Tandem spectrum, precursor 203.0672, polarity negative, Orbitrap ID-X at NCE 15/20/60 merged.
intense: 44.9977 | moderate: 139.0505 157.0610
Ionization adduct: [M+HCOO]-
Predicted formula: C6H10N2O3
Elemental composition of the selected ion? C7H11N2O5-
Anyone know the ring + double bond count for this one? 3
Compound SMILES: NC(=O)CN1CC(O)CC1=O
Identify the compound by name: oxiracetam
